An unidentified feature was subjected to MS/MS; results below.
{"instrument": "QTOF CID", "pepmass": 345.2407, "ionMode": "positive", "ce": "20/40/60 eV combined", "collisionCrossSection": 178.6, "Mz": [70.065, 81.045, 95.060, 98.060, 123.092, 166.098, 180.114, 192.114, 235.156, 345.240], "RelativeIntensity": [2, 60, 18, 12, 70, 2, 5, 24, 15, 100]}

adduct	[M+H]+
formula	C18H28N6O
smiles	Cc1cnn(CC(=O)N2CCCN(Cc3nccn3C(C)C)CC2)c1
name	2-(4-methyl-1H-pyrazol-1-yl)-1-(4-{[1-(propan-2-yl)-1H-imidazol-2-yl]methyl}-1,4-diazepan-1-yl)ethan-1-one
